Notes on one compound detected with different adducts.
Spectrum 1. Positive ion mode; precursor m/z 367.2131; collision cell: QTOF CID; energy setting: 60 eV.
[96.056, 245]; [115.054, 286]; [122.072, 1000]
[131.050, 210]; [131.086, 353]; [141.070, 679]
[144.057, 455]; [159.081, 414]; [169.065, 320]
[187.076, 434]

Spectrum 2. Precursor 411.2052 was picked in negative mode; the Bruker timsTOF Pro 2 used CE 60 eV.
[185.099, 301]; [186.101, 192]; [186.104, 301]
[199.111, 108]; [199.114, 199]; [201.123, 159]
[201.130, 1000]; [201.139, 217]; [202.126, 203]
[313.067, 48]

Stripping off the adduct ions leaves 366.2058 from 367.2131 as [M+H]+; 366.2070 from 411.2052 as [M+HCOO]-.
Give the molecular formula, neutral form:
C21H26N4O2
Which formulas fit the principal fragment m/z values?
from the [M+HCOO]- precursor, 201.130 C14H17O-; 199.114 C14H15O-; 185.099 C13H13O-
Connectivity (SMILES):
CC(C)c1ccc2c(c1)C1(CCO2)CC1C(=O)NC1CCc2ncnn2C1
